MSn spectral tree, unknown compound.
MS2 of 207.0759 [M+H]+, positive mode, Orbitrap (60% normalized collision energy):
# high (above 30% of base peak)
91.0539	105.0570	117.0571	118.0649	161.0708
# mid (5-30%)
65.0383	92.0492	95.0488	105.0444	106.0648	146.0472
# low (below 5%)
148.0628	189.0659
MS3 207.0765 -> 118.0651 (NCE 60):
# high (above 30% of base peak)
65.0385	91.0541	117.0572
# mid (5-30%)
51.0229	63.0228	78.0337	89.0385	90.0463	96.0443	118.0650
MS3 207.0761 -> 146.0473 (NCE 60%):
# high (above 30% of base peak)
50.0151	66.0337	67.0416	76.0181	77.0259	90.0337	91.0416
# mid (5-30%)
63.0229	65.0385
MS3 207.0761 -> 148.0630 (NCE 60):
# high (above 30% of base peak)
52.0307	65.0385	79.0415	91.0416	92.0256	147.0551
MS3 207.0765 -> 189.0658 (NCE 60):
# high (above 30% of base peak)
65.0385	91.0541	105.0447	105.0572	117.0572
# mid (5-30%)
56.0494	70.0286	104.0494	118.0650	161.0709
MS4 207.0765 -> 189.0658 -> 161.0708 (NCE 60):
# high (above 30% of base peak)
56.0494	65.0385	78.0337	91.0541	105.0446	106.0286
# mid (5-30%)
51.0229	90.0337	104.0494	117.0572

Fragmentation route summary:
C10H11N2O3+ -(C2H3NO3)-> C8H8N+
C10H11N2O3+ -(C2H5O2)-> C8H6N2O+
C10H11N2O3+ -(C2H3O2)-> C8H8N2O+
C10H11N2O3+ -(H2O)-> C10H9N2O2+ -(CO)-> C9H9N2O+
Question: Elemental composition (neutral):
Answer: C10H10N2O3
Question: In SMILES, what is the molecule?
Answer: O=C(O)c1cccc(N2CCNC2=O)c1
